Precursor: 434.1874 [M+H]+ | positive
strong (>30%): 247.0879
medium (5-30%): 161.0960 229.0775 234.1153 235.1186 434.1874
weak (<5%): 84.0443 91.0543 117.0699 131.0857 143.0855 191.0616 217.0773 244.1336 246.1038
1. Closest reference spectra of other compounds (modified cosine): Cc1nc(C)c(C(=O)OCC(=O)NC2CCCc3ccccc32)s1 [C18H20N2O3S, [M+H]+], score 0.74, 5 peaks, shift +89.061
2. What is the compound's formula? C25H24FN3O3
3. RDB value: 15
4. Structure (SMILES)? O=C(N1CC(n2nc(-c3cccc(F)c3)ccc2=O)C1)C1(c2ccccc2)CCOCC1
5. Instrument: Orbitrap ID-X
6. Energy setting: NCE 30%
